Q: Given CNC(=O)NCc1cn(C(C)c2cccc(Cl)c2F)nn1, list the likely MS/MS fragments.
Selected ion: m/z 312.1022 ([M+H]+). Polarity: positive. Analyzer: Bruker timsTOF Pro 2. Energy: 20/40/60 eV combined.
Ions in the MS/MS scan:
Abundant [above 30% of base peak] at m/z 99.067 [C3H7N4+]	101.039 [C8H5+]	102.047	121.045 [C8H6F+]	157.022 [C8H7ClF+]	210.049	255.081 [C11H13ClFN4+].
Less abundant [5-30%] at m/z 82.040 [C3H4N3+]	137.015 [C8H6Cl+]	174.072	175.079	238.055 [C11H10ClFN3+].
Collision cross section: 171.0
